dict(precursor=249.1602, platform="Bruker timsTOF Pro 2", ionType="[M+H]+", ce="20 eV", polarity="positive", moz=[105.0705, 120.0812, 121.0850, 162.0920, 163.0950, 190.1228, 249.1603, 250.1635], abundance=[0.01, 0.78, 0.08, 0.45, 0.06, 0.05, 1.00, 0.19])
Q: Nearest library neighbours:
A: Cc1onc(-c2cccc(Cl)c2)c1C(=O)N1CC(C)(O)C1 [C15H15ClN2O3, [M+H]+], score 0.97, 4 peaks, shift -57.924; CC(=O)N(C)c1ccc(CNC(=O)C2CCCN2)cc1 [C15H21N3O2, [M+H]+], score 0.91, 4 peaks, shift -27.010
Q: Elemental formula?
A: C14H20N2O2
Q: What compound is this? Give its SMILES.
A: CC(=O)NCc1ccccc1CN1CCOCC1
